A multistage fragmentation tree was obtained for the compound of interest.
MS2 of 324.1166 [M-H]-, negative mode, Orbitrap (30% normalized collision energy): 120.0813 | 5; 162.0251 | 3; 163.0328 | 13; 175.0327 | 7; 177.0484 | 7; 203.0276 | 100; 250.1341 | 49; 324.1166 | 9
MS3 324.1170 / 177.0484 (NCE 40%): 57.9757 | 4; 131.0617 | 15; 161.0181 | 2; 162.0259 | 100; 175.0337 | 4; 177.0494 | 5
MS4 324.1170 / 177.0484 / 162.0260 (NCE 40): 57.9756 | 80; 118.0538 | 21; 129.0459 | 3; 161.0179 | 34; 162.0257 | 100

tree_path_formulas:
C18H18N3OS-, minus C9H9NO gives C9H9N2S-, minus CH3 gives C8H6N2S-
Give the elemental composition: C18H19N3OS
Output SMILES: Cc1ccc2nc(SCC(=O)Nc3ccc(C)c(C)c3)[nH]c2c1
